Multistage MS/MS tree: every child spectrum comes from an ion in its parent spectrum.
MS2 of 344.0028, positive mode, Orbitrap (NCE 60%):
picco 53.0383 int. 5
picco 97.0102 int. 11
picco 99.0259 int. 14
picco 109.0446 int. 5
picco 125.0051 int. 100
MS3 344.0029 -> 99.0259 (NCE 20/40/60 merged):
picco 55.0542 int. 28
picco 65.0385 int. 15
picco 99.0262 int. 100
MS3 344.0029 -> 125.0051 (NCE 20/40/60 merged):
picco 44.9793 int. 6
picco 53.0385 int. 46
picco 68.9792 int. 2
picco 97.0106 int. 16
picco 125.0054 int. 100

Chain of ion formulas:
C13H12Cl2N3O2S+ -(C8H5Cl2N3O2)-> C5H7S+
C13H12Cl2N3O2S+ -(C7H7Cl2N3O)-> C6H5OS+
Which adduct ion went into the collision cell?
[M+H]+
Neutral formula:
C13H11Cl2N3O2S
Enter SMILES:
c1cc(Cl)c(Cl)cc1NC(=O)NNC(=O)c1sccc1C
